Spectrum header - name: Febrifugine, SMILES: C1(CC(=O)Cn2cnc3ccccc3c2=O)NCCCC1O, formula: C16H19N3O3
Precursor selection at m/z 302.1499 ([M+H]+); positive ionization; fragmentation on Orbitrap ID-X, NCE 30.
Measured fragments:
95.0487 / 5 [C6H7O+], 100.0752 / 100 [C5H10NO+], 120.0803 / 39 [C8H10N+], 121.0643 / 25 [C8H9O+], 138.0909 / 50 [C8H12NO+],
147.0549 / 11 [C8H7N2O+], 203.0813 / 19 [C11H11N2O2+], 284.1397 / 2 [C16H18N3O2+]
